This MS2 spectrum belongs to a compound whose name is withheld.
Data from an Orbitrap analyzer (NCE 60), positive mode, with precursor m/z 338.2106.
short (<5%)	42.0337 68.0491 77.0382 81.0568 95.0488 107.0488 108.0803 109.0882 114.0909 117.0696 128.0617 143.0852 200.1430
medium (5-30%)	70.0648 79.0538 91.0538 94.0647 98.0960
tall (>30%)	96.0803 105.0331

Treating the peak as [M+H]+ leaves a neutral of 338.2106 - 1.0073 = 337.2033 Da.
5 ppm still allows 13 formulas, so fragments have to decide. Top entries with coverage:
C17H28ClN5 0.0 ppm, 81%
C15H24FN7O +2.0 ppm, 100%
C22H27NO2 -2.5 ppm, 100%
C15H27N7S -4.6 ppm, 81%
Coverage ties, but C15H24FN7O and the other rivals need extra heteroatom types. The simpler C22H27NO2 is right (-2.5 ppm; RDBE 10).
My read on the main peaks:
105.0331 C7H5O+, loss of C15H23NO; benzoyl
98.0960 C6H12N+, loss of C16H16O2
96.0803 C6H10N+, loss of C16H18O2
91.0538 C7H7+, loss of C15H21NO2; benzyl/tropylium
70.0648 C4H8N+, loss of C18H20O2
Cleaved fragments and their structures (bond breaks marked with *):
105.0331 *C(=O)c1ccccc1
98.0960 *C1CCCC(*)N1C
96.0803 *C1CCCC(*)N1C
91.0538 *C(*)c1ccccc1
Which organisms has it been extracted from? Lobelia inflata, Lobelia urens, Lobelia siphilitica and 4 more
Confirmed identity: lobeline, C22H27NO2, CN1C(CC(=O)c2ccccc2)CCCC1CC(O)c1ccccc1
